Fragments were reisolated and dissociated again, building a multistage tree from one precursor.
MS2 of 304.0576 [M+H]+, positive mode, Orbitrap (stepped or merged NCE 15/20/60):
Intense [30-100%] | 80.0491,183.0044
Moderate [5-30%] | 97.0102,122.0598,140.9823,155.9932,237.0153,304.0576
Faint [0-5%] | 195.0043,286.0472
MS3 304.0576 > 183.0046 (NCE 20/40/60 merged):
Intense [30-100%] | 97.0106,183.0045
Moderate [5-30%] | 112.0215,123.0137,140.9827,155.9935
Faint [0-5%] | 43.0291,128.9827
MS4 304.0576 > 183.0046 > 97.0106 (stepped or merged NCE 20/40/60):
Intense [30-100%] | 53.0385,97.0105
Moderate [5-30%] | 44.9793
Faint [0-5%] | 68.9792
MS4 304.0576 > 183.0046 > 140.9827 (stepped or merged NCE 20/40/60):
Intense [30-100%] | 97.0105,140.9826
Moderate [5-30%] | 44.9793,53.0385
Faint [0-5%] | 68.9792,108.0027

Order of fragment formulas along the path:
C14H14N3OS2+ -(C7H7NO)-> C7H7N2S2+ -(CH2N2)-> C6H5S2+
1. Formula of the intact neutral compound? C14H13N3OS2
2. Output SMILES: O=C(CCn1cccc1)Nc1nc(-c2cccs2)cs1
